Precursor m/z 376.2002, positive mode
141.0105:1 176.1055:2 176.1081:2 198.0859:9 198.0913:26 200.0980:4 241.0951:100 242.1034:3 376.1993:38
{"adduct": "[M+Na]+", "formula": "C21H27N3O2", "fragments": "241.0951 C12H14N2NaO2+", "smiles": "CC(C)C(=O)Nc1ccc(CNC(=O)N(C)C(C)c2ccccc2)cc1", "instrument": "Bruker timsTOF Pro 2", "collision_energy": "40 eV", "ccs": "182.3"}
